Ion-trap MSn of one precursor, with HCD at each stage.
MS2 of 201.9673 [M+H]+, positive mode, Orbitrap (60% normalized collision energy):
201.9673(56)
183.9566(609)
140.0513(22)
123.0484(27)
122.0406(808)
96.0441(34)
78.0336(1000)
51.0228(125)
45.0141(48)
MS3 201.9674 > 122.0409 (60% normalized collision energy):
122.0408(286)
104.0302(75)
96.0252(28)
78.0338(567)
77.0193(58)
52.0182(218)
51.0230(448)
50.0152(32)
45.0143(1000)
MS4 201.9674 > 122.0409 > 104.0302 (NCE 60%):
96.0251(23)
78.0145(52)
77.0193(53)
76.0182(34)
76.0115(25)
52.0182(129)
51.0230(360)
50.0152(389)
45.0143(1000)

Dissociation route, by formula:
C5H6BBrNO2+ -(BrH)-> C5H5BNO2+ -(H2O)-> C5H3BNO+
What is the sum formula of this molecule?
C5H5BBrNO2
What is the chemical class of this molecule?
Halopyridines
Canonical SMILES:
OB(O)c1ccc(Br)nc1
